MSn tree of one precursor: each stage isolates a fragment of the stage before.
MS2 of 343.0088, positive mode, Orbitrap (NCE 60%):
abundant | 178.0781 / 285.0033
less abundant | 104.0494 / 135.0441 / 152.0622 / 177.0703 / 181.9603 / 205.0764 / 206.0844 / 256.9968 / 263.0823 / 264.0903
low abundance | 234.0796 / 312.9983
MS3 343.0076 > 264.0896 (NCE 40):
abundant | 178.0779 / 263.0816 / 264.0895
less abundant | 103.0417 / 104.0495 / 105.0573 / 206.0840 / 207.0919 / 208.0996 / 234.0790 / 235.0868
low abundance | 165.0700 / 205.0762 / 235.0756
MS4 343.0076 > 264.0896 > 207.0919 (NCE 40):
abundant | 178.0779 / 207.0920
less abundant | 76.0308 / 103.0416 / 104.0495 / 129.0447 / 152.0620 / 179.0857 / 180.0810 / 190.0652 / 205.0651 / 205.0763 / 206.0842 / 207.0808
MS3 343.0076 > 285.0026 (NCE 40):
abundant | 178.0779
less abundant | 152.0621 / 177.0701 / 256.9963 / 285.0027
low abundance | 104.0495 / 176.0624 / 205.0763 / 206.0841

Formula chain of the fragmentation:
C16H12BrN2O2+ -(Br)-> C16H12N2O2+ -(C2HO2)-> C14H11N2+
C16H12BrN2O2+ -(C2H2O2)-> C14H10BrN2+
adduct: [M+H]+
formula: C16H11BrN2O2
smiles: Brc1cccc(-c2cc(-c3ccc4c(c3)OCO4)[nH]n2)c1
